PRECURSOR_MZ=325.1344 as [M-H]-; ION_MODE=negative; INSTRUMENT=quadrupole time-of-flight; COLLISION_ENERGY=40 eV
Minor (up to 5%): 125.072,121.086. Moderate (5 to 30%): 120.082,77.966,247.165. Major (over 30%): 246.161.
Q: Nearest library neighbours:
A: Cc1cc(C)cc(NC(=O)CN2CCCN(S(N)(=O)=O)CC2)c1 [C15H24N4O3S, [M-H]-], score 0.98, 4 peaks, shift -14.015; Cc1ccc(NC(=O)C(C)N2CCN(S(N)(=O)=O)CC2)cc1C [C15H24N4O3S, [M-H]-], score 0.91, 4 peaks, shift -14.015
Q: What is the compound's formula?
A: C14H22N4O3S
Q: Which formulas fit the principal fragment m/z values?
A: 246.161 C14H20N3O-, 120.082 C8H10N-, 77.966 NO2S-
Q: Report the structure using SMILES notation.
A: Cc1cc(C)cc(NC(=O)CN2CCN(S(N)(=O)=O)CC2)c1
